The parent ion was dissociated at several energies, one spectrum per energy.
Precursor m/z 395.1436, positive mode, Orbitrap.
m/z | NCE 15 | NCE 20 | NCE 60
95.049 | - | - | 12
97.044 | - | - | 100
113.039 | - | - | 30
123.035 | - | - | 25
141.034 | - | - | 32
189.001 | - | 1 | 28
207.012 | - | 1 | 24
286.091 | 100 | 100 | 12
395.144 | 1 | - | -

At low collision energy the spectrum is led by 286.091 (C13H17FNO3S+); at high energy, 97.044 (C6H6F+) takes over.
1. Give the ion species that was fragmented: [M+H]+
2. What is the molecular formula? C19H23FN2O4S
3. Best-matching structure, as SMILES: COc1ccc(F)cc1S(=O)(=O)N1CCC(COc2ncccc2C)CC1
